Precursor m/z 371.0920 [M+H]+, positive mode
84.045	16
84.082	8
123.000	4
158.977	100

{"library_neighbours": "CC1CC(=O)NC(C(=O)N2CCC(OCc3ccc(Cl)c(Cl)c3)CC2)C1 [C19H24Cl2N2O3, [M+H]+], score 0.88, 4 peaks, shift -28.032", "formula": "C17H20Cl2N2O3", "fragments": "158.977 C7H5Cl2+; 123.000 C7H4Cl+; 84.082 C5H10N+; 84.045 C4H6NO+", "groups": "amide, lactam, benzene ring, piperidine, aryl chloride", "smiles": "O=C1CCC(C(=O)N2CCC(OCc3ccc(Cl)c(Cl)c3)CC2)N1", "name": "5-{4-[(3,4-dichlorophenyl)methoxy]piperidine-1-carbonyl}pyrrolidin-2-one", "instrument": "Bruker timsTOF Pro 2", "collision_energy": "40 eV", "ccs": "185.9"}
